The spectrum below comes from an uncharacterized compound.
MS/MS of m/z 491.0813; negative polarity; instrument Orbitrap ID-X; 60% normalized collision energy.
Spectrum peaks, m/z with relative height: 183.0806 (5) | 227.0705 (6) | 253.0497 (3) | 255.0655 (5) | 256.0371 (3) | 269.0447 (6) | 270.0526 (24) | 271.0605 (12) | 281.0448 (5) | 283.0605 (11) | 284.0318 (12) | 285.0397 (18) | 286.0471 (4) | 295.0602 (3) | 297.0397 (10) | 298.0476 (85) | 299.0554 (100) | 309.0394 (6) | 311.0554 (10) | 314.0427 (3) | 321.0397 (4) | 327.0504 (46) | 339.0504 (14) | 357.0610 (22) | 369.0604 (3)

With [M-H]- as the ion type, we get M = 491.0813 + 1.0073 = 492.0886.
Within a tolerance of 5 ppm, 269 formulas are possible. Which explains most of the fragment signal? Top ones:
C19H20N6O6S2 0.0 ppm, 100%
C24H20ClF3N2O2S -0.1 ppm, 100%
C17H14F2N10O4S -0.5 ppm, 100%
C15H17FN6O12 -0.6 ppm, 100%
C22H20O13 -3.7 ppm, 100%
Equal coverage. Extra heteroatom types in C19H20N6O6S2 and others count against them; C22H20O13 stands (-3.7 ppm, RDBE 13).
Fragment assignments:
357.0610 C18H13O8-, loss of C4H6O5
339.0504 C18H11O7-, loss of C4H8O6
327.0504 C17H11O7-, loss of C5H8O6
299.0554 C16H11O6-, loss of C6H8O7
298.0476 C16H10O6-, loss of C6H9O7
285.0397 C15H9O6-, loss of C7H10O7
284.0318 C15H8O6-, loss of C7H11O7
271.0605 C15H11O5-, loss of C7H8O8
270.0526 C15H10O5-, loss of C7H9O8
These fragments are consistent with Carminic acid, C22H20O13 (Cc1c(C(=O)O)c(O)cc2c1C(=O)c1c(O)c(C3OC(CO)C(O)C(O)C3O)c(O)c(O)c1C2=O).
